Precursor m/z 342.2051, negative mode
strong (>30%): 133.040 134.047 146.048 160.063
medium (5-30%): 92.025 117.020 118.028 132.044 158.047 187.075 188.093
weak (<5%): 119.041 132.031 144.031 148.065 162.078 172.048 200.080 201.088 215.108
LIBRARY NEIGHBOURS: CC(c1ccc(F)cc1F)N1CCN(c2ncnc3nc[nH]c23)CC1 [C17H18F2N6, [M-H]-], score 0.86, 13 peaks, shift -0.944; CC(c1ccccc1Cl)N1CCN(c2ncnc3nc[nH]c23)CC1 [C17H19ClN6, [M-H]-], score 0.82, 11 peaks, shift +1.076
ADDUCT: [M-H]-
FORMULA: C17H25N7O
FRAGMENTS: 160.063 C7H6N5-; 146.048 C6H4N5-; 134.047 C5H4N5-
DIAGNOSTIC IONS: 134.047 = deprotonated adenine
SMILES: CC1CCCCN1C(=O)CN1CCN(c2ncnc3nc[nH]c23)CC1
INSTRUMENT: Bruker timsTOF Pro 2
COLLISION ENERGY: 60 eV
CCS: 191.0
